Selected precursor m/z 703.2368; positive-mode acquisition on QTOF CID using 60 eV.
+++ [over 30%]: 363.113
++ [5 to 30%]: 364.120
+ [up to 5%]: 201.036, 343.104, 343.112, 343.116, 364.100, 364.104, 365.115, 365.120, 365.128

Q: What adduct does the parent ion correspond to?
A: [2M+Na]+
Q: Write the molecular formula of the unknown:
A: C16H18F2N2O4
Q: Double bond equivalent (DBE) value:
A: 8
